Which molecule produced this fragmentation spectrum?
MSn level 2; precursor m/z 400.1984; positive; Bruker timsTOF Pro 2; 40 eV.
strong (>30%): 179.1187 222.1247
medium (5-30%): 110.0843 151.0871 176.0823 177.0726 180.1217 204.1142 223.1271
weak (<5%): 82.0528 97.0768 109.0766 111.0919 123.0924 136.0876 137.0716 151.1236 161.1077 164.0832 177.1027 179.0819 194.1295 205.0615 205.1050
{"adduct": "[M+H]+", "neutral_mass": "399.1907", "precursor_ion": "C20H26N5O4+", "fragments": "222.1247 C11H16N3O2+, 204.1142 C11H14N3O+, 179.1187 C10H15N2O+", "formula": "C20H25N5O4", "rdbe": "11", "groups": "methoxy; aniline nitrogen; benzene ring; imidazole", "smiles": "CCn1ccnc1C1OCCCC1Nc1nc(-c2ccc(OC)c(OC)c2)no1"}
